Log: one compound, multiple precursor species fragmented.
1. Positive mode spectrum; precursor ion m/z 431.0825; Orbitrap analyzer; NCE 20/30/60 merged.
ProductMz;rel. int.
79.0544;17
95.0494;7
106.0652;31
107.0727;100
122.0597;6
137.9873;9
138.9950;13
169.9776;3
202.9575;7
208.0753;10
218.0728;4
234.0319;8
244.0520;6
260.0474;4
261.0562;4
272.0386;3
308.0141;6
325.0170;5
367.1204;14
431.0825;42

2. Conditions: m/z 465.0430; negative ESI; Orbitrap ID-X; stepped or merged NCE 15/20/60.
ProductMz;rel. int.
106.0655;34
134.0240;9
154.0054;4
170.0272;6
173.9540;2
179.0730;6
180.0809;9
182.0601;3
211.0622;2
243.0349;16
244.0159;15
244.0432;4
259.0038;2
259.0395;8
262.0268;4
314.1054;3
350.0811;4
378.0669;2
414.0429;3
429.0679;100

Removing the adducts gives 430.0752 from 431.0825 as [M+H]+, 430.0736 from 465.0430 as [M+Cl]-.
Q: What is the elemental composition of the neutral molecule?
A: C21H19ClN2O4S
Q: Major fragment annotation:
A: from the [M+H]+ precursor, 208.0753 C14H10NO+, 138.9950 C7H4ClO+, 107.0727 C7H9N+, 106.0652 C7H8N+, 79.0544 C6H7+
Q: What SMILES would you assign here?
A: COc1ccc(NC(=O)c2ccc(Cl)c(S(=O)(=O)Nc3cccc(C)c3)c2)cc1
